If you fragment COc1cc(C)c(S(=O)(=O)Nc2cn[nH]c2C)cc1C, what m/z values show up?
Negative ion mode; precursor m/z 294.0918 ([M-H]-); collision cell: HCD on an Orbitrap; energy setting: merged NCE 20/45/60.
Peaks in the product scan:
mz,intensity,formula
63.9619,17,O2S-
120.0575,5,
136.0524,7,
146.0605,9,
148.0762,39,
185.0271,6,C8H9O3S-
199.0428,15,C9H11O3S-
294.0913,100,C13H16N3O3S-
